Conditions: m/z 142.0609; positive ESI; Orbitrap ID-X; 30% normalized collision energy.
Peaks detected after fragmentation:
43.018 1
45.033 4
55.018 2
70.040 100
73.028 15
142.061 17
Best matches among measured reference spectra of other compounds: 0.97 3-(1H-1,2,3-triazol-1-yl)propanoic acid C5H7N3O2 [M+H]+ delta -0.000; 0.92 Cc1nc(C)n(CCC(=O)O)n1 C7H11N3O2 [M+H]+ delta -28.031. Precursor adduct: [M+H]+. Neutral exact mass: 141.0538. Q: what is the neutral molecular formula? C5H7N3O2. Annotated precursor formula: C5H8N3O2+. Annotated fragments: 73.028 C3H5O2+, 70.040 C2H4N3+, 45.033 C2H5O+. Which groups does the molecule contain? carboxylic acid. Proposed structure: C(CC(=O)O)n1cncn1. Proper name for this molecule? 3-(1H-1,2,4-Triazol-1-yl)propanoic acid.
